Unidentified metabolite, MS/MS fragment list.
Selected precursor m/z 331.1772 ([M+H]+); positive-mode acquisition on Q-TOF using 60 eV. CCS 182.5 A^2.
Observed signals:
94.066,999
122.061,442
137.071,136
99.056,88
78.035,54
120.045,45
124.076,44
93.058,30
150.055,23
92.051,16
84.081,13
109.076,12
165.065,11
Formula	C17H22N4O3
Smiles	Cc1nc(C2CC2)oc1C(=O)NC1CCCC1Oc1cnn(C)c1
